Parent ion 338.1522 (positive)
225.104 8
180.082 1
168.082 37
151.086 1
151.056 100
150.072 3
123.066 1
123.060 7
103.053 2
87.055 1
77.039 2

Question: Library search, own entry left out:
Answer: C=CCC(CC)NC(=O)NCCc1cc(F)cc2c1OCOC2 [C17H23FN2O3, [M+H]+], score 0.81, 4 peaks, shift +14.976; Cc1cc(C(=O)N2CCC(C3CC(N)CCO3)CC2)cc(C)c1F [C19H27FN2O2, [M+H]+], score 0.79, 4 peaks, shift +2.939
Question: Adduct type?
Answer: [M+H]+
Question: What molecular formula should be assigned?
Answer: C16H20FN3O4
Question: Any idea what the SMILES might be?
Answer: O=C(CNC(=O)NC1CC1)NCCc1cc(F)cc2c1OCOC2
Question: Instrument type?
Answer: Bruker timsTOF Pro 2
Question: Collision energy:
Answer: 40 eV
Question: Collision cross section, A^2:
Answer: 242.3
